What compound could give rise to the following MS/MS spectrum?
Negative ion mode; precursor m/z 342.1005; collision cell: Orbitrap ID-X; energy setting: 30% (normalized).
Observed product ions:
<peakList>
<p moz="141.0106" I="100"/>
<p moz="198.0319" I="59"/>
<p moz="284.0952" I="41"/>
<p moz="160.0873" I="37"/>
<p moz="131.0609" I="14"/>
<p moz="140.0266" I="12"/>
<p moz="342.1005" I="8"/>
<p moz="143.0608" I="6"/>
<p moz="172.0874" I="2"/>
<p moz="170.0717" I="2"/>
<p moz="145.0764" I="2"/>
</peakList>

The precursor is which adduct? [M-H]-. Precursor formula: C18H17ClN3O2-. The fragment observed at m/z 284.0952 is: C16H15ClN3-. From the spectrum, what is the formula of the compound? C18H18ClN3O2. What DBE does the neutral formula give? 11. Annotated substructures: amide, benzene ring, imidazole, aryl chloride. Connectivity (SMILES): Cc1cc(Cl)ccc1OCC(=O)NCCc1nc2ccccc2[nH]1. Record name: N-[2-(1H-benzimidazol-2-yl)ethyl]-2-(4-chloro-2-methylphenoxy)acetamide.
